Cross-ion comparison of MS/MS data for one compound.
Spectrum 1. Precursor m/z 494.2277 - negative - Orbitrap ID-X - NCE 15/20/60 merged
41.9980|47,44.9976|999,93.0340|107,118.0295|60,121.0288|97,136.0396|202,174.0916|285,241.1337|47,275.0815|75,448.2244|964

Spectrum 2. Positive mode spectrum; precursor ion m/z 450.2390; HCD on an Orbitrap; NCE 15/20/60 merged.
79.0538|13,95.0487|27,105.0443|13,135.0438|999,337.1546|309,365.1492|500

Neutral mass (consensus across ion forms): 449.2295 from 494.2277 as [M+HCOO]-, 449.2317 from 450.2390 as [M+H]+
{"formula": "C26H31N3O4", "fragments": "from the [M+H]+ precursor, 365.1492 C21H21N2O4+; 337.1546 C20H21N2O3+; 135.0438 C8H7O2+", "smiles": "CCC(=O)Nc1ccc2c(c1)CN(C(=O)c1ccccc1OC)C(C(=O)N1CCCCC1)C2", "name": "N-[2-(2-METHOXYBENZOYL)-3-(PIPERIDINE-1-CARBONYL)-1,2,3,4-TETRAHYDROISOQUINOLIN-7-YL]PROPANAMIDE"}
